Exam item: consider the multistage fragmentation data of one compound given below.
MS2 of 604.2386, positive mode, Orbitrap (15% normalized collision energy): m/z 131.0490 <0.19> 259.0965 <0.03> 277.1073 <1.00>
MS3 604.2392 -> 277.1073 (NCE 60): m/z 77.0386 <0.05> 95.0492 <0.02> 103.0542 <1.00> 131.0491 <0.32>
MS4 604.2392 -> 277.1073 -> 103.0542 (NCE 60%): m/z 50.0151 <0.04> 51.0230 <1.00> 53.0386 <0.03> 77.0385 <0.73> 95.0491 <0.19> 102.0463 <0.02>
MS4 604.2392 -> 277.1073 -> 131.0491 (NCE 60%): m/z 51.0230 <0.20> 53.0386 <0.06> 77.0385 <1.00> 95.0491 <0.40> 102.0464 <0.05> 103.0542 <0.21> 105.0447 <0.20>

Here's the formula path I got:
C30H38NO12+ -(C15H21NO7)-> C15H17O5+ -(C7H10O5)-> C8H7+
C30H38NO12+ -(C15H21NO7)-> C15H17O5+ -(C6H10O4)-> C9H7O+
adduct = [M+NH4]+
formula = C30H34O12
class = Cinnamic acid esters
smiles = CC1OC(OCC2OC(OC(=O)C=Cc3ccccc3)C(O)C(O)C2O)C(O)C(OC(=O)C=Cc2ccccc2)C1O
